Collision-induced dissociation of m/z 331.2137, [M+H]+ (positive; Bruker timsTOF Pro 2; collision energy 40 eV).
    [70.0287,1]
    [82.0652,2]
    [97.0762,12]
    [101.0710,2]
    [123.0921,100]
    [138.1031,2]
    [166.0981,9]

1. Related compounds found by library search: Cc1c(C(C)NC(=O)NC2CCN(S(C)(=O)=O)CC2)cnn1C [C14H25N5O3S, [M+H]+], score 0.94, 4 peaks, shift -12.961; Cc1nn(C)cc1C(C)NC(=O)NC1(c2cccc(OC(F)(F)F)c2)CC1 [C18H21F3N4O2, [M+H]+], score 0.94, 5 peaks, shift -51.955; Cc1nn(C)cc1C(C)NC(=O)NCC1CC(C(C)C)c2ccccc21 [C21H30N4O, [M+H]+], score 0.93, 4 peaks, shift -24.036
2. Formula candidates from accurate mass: C13H29F3N4S (-0.2 ppm), C15H27FN4O3 (-0.9 ppm), C18H26N4O2 (+2.6 ppm), C13H24F2N8 (-8.4 ppm); 20 CHNOPSFCl formulas within 10 ppm
3. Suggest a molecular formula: C18H26N4O2
4. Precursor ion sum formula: C18H27N4O2+
5. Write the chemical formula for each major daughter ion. 166.0981 C8H12N3O+, 123.0921 C7H11N2+, 97.0762 C5H9N2+
6. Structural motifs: urea; benzene ring; pyrazole
7. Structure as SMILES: c1cc(C)cc(OC(C)CNC(=O)NC(C)c2cn(C)nc2C)c1
